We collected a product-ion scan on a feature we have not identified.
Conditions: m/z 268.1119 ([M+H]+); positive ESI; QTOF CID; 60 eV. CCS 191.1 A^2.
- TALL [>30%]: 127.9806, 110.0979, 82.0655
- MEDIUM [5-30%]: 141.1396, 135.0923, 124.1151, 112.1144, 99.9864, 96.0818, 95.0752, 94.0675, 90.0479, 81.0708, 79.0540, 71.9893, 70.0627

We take [M+H]+, so the intact neutral weighs 268.1119 - 1.0073 = 267.1046 Da.
Taking C12H17N3O2S from the 19 candidates at 10 ppm (+1.8 ppm error, RDBE 6).
Fragment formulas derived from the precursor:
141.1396 C8H17N2+, loss of C4HNO2S
127.9806 C4H2NO2S+, loss of C8H16N2
112.1144 C7H14N+, loss of C5H4N2O2S
110.0979 C7H12N+, loss of C5H6N2O2S
96.0818 C6H10N+, loss of C6H8N2O2S
90.0479 C7H6+, loss of C5H12N3O2S
82.0655 C5H8N+, loss of C7H10N2O2S
79.0540 C6H7+, loss of C6H11N3O2S
71.9893 C2H2NS+, loss of C10H16N2O2
Suggested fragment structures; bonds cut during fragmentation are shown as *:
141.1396 *N1CCC2(CCN(C)C2)C1
127.9806 *C(=O)c1csc(=O)[nH]1
82.0655 *C1(*)CCN(C)C1
With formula C12H17N3O2S, the structure that explains the spectrum is CN1CCC2(CCN(C(=O)c3csc(=O)[nH]3)C2)C1.
